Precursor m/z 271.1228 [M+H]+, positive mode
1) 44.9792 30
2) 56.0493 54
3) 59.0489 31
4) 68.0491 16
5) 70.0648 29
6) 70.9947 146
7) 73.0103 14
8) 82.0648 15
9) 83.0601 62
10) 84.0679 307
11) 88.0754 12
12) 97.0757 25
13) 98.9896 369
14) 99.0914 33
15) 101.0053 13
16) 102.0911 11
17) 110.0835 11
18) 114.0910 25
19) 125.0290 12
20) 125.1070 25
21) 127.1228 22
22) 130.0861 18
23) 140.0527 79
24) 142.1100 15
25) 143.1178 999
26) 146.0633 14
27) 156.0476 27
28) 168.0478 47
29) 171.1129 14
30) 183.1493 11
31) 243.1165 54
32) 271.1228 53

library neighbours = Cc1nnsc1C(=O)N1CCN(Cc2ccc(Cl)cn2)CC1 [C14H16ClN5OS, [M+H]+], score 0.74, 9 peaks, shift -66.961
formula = C11H18N4O2S
fragments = 143.1178 C7H15N2O+; 84.0679 C4H8N2+; 83.0601 C4H7N2+
smiles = Cc1nnsc1C(=O)N1CCN(CC(C)O)CC1
instrument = Orbitrap ID-X
collision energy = merged NCE 15/20/60
